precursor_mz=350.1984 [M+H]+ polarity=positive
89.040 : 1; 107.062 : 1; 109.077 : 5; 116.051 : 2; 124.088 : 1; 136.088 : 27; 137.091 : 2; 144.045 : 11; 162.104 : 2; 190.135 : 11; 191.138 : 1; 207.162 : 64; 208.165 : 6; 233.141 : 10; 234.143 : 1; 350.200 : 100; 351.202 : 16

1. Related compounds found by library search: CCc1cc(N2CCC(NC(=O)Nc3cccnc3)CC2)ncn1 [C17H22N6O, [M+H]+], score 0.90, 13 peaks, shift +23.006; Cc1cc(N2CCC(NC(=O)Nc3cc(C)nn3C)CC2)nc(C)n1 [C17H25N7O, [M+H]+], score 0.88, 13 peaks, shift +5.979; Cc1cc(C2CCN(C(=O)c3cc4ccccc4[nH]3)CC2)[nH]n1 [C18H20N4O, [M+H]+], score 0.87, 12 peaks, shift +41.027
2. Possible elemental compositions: C20H23N5O (+2.5 ppm), C20H31NS2 (+3.8 ppm), C14H25F2N5O3 (-4.1 ppm), C17H33ClNO2P (-7.5 ppm), C14H28ClN5O3 (+8.8 ppm); 27 CHNOPSFCl formulas within 10 ppm
3. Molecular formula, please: C20H23N5O
4. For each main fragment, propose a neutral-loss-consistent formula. 233.141 C12H17N4O+, 207.162 C11H19N4+, 190.135 C11H16N3+, 144.045 C9H6NO+, 136.088 C7H10N3+, 109.077 C6H9N2+
5. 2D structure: Cc1cc(N2CCC(NC(=O)c3cc4ccccc4[nH]3)CC2)nc(C)n1
6. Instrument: Bruker timsTOF Pro 2
7. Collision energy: stepped 20/40/60 eV
8. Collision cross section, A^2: 196.8
